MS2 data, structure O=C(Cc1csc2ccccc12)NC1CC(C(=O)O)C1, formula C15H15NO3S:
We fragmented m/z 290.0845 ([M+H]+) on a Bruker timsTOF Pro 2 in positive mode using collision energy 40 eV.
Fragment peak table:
S (> 30 %): 147.0268 [C9H7S+] | M (5–30 %): 105.0702, 116.0616, 134.0186 [C8H6S+], 149.0427 [C9H9S+] | W (≤ 5 %): 98.0594 [C5H8NO+], 99.0449 [C5H7O2+], 115.0556
Collision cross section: 171.9
